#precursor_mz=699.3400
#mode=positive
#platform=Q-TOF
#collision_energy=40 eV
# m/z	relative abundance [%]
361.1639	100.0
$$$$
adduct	[2M+Na]+
neutral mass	338.1743
formula	C19H22N4O2
precursor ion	C38H44N8NaO4+
fragments	361.1639 C19H22N4NaO2+
